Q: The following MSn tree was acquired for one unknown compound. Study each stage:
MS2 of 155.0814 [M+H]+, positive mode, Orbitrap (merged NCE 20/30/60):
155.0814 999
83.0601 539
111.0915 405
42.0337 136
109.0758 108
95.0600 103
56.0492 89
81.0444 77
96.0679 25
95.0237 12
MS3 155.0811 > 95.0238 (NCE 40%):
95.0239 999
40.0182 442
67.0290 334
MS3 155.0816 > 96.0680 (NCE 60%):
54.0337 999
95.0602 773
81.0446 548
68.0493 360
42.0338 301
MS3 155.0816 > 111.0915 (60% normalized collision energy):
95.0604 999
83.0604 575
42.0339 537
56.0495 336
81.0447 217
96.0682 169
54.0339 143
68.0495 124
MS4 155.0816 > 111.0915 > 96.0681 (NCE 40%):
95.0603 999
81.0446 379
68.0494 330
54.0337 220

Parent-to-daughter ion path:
C7H11N2O2+ -(C3H8O)-> C4H3N2O+
C7H11N2O2+ -(C2H3O2)-> C5H8N2+
C7H11N2O2+ -(CO2)-> C6H11N2+ -(CH3)-> C5H8N2+
Formula: C7H10N2O2
Smiles: c1nn(C)c(CC)c1C(=O)O
